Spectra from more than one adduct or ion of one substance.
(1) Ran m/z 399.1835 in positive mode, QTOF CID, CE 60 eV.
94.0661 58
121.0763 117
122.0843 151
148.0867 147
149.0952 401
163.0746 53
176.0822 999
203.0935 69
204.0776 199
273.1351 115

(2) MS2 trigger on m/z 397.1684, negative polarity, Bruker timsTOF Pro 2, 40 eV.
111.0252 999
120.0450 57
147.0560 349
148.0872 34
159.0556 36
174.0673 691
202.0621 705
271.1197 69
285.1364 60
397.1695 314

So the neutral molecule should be 398.1762 from 399.1835 as [M+H]+; 398.1757 from 397.1684 as [M-H]-.
Assigned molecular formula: C21H23FN4O3
For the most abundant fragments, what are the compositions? from the [M+H]+ precursor, 273.1351 C14H17N4O2+, 176.0822 C9H10N3O+, 149.0952 C10H13O+, 148.0867 C8H10N3+
Can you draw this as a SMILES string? Cc1nc2cc(=O)[nH]n2c(C)c1CC(=O)N1CCC(Oc2ccc(F)cc2)CC1
What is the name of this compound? 6-{2-[4-(4-fluorophenoxy)piperidin-1-yl]-2-oxoethyl}-5,7-dimethyl-1H,2H-pyrazolo[1,5-a]pyrimidin-2-one
